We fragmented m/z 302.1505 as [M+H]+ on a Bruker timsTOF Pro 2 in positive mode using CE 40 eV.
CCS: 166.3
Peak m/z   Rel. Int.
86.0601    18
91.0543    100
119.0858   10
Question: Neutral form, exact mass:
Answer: 301.1426
Question: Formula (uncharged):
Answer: C16H19N3O3
Question: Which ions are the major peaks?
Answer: 119.0858 C9H11+, 91.0543 C7H7+, 86.0601 C4H8NO+
Question: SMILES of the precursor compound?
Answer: CCC(C(=O)N1CCOCC1c1ncon1)c1ccccc1
Question: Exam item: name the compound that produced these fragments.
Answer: 1-[3-(1,2,4-oxadiazol-3-yl)morpholin-4-yl]-2-phenylbutan-1-one
